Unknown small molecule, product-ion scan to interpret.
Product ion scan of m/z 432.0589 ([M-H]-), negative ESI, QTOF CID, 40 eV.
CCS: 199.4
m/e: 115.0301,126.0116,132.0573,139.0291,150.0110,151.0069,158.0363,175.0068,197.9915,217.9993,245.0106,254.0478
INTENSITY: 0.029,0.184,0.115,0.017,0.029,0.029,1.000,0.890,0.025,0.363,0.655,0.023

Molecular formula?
C18H11ClF3N7O
Tentative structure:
O=C(Nc1cccc(-n2cnnn2)c1)c1cnn(-c2ccc(Cl)cc2)c1C(F)(F)F
